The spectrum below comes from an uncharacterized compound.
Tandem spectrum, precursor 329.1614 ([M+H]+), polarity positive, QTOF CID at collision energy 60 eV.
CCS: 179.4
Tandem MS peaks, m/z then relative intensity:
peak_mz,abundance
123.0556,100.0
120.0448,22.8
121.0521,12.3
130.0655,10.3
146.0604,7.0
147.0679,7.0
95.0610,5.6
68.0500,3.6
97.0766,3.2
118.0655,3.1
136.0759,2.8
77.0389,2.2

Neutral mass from [M+H]+: 329.1614 - 1.0073 = 328.1541 Da.
Of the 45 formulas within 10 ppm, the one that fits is C17H20N4O3 (+1.8 ppm, RDBE 10).
Fragment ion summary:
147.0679 C7H7N4+, loss of C10H14O3
146.0604 C9H8NO+, loss of C8H13N3O2
130.0655 C9H8N+, loss of C8H13N3O3
123.0556 C6H7N2O+, loss of C11H14N2O2
120.0448 C7H6NO+, loss of C10H15N3O2
Annotation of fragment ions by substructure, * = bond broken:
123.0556 *C(=O)c1c(C)cnn1C
120.0448 *N(*)c1ccccc1OC
Best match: COc1ccccc1N1CCC(NC(=O)c2c(C)cnn2C)C1=O [C17H20N4O3]
